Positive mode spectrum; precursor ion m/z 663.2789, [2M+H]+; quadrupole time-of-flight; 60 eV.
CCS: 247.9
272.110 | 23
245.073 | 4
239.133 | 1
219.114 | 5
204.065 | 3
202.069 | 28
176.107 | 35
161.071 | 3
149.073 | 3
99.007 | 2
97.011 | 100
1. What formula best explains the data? C17H21N3O2S
2. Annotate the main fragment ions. 219.114 C12H15N2O2+, 176.107 C11H14NO+, 97.011 C5H5S+
3. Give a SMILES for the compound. CCCC(=O)Nc1cccc(CNC(=O)NCc2cccs2)c1
